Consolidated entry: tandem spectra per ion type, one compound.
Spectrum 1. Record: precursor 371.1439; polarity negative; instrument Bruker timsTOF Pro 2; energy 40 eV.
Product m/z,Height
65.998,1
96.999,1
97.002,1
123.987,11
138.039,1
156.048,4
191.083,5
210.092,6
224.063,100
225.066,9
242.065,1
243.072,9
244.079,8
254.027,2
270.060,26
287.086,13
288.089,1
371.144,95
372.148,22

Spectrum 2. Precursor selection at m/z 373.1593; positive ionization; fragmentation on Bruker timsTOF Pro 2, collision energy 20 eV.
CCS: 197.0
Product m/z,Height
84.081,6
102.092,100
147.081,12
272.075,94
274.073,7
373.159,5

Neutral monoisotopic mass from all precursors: 372.1512 from 371.1439 as [M-H]-, 372.1520 from 373.1593 as [M+H]+.
{"formula": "C20H24N2O3S", "fragments": "from the [M-H]- precursor, 287.086 C15H15N2O2S-, 270.060 C15H12NO2S-, 243.072 C14H13NOS-, 224.063 C10H12N2O2S-, 123.987 C5H2NOS-", "smiles": "CC(C)c1ccc(C(=O)Nc2sccc2C(=O)N2CCC(O)CC2)cc1"}
